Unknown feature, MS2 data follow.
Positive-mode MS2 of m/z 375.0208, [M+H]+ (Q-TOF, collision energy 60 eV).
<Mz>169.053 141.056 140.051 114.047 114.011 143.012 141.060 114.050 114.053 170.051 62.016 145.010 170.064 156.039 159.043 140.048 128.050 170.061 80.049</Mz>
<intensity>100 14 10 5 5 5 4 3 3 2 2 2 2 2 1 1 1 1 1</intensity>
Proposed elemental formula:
C17H11ClN2O4S
Deduced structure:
O=C1Nc2ccc(S(=O)(=O)Nc3cc(Cl)ccc3O)c3cccc1c23
